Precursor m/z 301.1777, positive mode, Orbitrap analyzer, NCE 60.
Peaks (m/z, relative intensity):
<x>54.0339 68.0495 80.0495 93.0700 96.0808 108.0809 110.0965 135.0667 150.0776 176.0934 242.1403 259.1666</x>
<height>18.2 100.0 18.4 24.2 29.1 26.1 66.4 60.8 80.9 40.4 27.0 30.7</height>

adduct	[M+H]+
neutral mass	300.1699
precursor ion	C15H21N6O+
fragments	176.0934 C8H10N5+, 150.0776 C6H8N5+, 135.0667 C6H7N4+, 110.0965 C7H12N+, 68.0495 C4H6N+
formula	C15H20N6O
rdbe	9
groups	amide; aniline nitrogen; pyrrolidine
smiles	CC(=O)N1CC2CC(C)N(c3ccc4nnc(C)n4n3)C2C1
